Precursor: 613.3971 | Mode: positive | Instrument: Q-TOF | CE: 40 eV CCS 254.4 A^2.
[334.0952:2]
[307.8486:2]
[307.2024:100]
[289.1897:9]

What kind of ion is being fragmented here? [2M+H]+. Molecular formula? C17H26N2O3. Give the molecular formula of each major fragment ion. 307.2024 C17H27N2O3+; 289.1897 C17H25N2O2+. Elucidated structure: Cc1nc(CC(C)C)oc1C(=O)N1CCC(O)C12CCCC2.
